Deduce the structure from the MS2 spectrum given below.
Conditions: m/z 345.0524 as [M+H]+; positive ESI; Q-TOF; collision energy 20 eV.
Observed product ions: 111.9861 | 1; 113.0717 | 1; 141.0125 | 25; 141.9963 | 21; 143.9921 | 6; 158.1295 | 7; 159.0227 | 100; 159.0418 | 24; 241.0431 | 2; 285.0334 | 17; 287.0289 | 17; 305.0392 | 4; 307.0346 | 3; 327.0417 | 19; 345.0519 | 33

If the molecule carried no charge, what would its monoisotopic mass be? 344.0442. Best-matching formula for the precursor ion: C14H12F3N2O3S+. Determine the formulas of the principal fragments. 327.0417 C14H10F3N2O2S+, 305.0392 C14H10FN2O3S+, 287.0289 C14H8FN2O2S+, 285.0334 C14H9N2O3S+, 159.0418 C8H6F3+. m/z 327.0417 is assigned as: C14H10F3N2O2S+. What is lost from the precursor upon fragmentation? H2O (water) to 327.0417. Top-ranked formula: C14H11F3N2O3S. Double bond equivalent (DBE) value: 9. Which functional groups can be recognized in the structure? carboxylic acid, amide, benzene ring, thiazole, trifluoromethyl. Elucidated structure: O=C(Cc1ccccc1C(F)(F)F)NCc1nc(C(=O)O)cs1.
